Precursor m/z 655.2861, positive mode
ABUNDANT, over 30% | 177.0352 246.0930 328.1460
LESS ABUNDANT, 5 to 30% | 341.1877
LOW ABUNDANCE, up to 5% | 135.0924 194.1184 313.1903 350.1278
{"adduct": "[2M+H]+", "formula": "C18H18FN3O2", "fragments": "328.1460 C18H19FN3O2+; 246.0930 C14H13FNO2+", "smiles": "Cc1c(C(=O)N2CCCC2c2cnn(C)c2)oc2ccc(F)cc12", "instrument": "Bruker timsTOF Pro 2", "collision_energy": "stepped 20/40/60 eV", "ccs": "247.4"}
